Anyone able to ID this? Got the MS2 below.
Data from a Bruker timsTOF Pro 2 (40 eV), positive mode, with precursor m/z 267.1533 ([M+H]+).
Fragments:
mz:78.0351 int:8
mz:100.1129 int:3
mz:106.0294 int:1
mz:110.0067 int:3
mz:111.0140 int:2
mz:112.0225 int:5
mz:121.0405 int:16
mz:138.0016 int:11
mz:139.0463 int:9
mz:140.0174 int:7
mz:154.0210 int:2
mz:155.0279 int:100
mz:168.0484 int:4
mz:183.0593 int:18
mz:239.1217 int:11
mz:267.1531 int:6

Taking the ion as [M+H]+, the neutral mass is 267.1533 - 1.0073 = 266.1460 Da.
Within 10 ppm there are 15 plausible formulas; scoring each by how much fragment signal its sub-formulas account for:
C9H17F3N6 -2.5 ppm, 72%
C14H22N2OS +2.8 ppm, 100%
C12H24FO3P +4.9 ppm, 73%
C11H20F2N2O3 +6.9 ppm, 91%
Highest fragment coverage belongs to C14H22N2OS, which deviates by +2.8 ppm and has RDBE 5.
The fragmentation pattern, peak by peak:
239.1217 C12H19N2OS+, loss of ethylene (C2H4)
183.0593 C8H11N2OS+, loss of C6H12
155.0279 C6H7N2OS+, loss of C8H16
140.0174 C6H6NOS+, loss of C8H17N
139.0463 C7H9NS+, loss of C7H14NO
138.0016 C6H4NOS+, loss of C8H19N
121.0405 C6H5N2O+, loss of C8H18S
112.0225 C5H6NS+, loss of C9H17NO
78.0351 C5H4N+, loss of C9H19NOS
Cleaved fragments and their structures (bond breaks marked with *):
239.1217 *Sc1ccc(C(=O)NC(C)C(C)(C)C)cn1
183.0593 *NC(=O)c1ccc(SCC)nc1
155.0279 *NC(=O)c1ccc(S*)nc1
140.0174 *Sc1ccc(C(*)=O)cn1
We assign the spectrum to N-(3,3-dimethylbutan-2-yl)-6-(ethylsulfanyl)pyridine-3-carboxamide, formula C14H22N2OS, SMILES CCSc1ccc(C(=O)NC(C)C(C)(C)C)cn1.
